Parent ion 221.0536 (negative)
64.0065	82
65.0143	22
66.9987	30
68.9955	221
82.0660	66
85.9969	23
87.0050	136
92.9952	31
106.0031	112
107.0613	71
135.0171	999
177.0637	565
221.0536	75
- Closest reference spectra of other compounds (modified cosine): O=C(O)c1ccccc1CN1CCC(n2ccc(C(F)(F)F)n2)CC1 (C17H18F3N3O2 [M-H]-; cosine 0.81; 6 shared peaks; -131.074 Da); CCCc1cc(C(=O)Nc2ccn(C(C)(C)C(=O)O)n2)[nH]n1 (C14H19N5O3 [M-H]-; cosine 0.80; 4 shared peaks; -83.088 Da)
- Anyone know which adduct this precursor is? [M-H]-
- What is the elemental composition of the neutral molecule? C8H9F3N2O2
- Assigned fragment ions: 177.0637 C7H8F3N2-; 135.0171 C4H2F3N2-; 107.0613 C6H7N2-; 68.9955 CF3-; 64.0065 C3N2-
- Structure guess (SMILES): c1(C(F)(F)F)c(C(=O)O)cnn1C(C)C
- MS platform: Orbitrap ID-X, MSn scans merged into one pseudo-MS2
- Energy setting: stepped or merged NCE 15/20/40/60
